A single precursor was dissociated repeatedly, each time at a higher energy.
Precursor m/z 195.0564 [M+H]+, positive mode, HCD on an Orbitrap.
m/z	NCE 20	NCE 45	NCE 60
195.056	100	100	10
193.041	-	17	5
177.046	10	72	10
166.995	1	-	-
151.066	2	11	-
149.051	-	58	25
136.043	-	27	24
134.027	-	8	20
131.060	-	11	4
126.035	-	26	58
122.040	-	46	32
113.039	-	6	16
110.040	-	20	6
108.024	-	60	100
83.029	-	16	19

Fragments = 177.046 C9H6FN2O+; 151.066 C8H8FN2+; 149.051 C8H6FN2+; 136.043 C7H5FN2+; 134.027 C7H3FN2+; 131.060 C8H7N2+
Formula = C9H7FN2O2
Smiles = Cn1ncc2ccc(F)c(C(=O)O)c21
Name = 6-fluoro-1-methyl-1H-indazole-7-carboxylic acid
